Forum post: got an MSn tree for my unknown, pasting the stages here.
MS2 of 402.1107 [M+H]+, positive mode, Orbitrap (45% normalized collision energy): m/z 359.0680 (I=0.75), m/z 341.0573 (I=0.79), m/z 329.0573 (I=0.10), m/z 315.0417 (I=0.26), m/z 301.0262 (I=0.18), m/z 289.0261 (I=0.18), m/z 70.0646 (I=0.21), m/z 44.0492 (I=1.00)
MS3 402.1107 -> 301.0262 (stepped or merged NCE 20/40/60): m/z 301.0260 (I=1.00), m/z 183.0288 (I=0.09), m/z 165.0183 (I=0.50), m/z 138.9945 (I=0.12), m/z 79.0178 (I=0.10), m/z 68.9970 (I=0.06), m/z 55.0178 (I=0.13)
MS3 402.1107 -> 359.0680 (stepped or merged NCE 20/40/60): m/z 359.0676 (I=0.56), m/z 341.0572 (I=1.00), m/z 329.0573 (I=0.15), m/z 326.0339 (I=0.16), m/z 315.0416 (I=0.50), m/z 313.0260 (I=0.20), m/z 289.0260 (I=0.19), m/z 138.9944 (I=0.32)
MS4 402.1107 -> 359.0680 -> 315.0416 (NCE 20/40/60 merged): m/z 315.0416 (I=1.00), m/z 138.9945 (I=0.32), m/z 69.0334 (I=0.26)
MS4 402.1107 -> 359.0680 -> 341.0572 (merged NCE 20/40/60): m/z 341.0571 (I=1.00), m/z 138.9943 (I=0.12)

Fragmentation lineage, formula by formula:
C21H21ClNO5+ -(C5H11NO)-> C16H10ClO4+
C21H21ClNO5+ -(C2H5N)-> C19H16ClO5+ -(C2H4O)-> C17H12ClO4+
C21H21ClNO5+ -(C2H5N)-> C19H16ClO5+ -(H2O)-> C19H14ClO4+
Formula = C21H20ClNO5
Class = Flavones
Smiles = CN1CCC(c2c(O)cc(O)c3c(=O)cc(-c4ccccc4Cl)oc23)C1CO
Name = riviciclib
